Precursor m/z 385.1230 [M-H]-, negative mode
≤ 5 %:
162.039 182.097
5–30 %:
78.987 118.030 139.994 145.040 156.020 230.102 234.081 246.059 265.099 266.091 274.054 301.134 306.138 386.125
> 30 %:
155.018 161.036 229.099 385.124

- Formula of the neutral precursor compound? C20H22N2O4S
- Which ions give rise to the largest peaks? 265.099 C16H13N2O2-, 229.099 C13H13N2O2-, 161.036 C8H5N2O2-, 155.018 C7H7O2S-, 139.994 C6H4O2S-
- What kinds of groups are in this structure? amide, sulfone, benzene ring
- Propose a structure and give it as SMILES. c1cc(S(C)(=O)=O)ccc1C(=O)Nc1ccccc1C(=O)NC1CCCC1
- Identify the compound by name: N-[2-(cyclopentylcarbamoyl)phenyl]-4-methanesulfonylbenzamide
- Instrument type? Bruker timsTOF Pro 2
- Collision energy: 40 eV
- CCS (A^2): 192.9
